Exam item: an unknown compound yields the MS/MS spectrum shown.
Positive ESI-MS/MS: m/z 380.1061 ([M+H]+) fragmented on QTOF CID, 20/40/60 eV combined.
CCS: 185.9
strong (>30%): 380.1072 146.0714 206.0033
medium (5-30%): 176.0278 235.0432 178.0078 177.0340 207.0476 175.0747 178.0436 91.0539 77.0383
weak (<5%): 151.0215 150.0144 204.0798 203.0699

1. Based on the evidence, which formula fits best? C20H17N3O3S
2. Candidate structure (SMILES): CCc1cc2c(CSc3nncn3-c3ccccc3)cc(=O)oc2cc1O
3. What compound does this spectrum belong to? 6-ethyl-7-hydroxy-4-{[(4-phenyl-4H-1,2,4-triazol-3-yl)sulfanyl]methyl}-2H-chromen-2-one
